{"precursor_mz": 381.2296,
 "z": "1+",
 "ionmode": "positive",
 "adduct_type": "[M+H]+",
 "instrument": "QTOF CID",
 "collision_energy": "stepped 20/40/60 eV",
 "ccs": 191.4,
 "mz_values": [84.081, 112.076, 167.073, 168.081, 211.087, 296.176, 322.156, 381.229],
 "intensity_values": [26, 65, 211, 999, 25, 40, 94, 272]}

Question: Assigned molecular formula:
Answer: C22H28N4O2
Question: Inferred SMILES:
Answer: C(NC(=O)C1CCN(C(=O)NC(C)C)CC1)(c1ccccc1)c1ccccn1
